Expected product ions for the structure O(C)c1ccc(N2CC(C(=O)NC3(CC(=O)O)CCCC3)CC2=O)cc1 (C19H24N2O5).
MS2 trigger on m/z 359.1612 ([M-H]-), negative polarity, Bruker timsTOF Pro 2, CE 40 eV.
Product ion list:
233.0927 (23), 142.0876 (90), 98.0252 (999), 70.0304 (56)
CCS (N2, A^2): 195.3
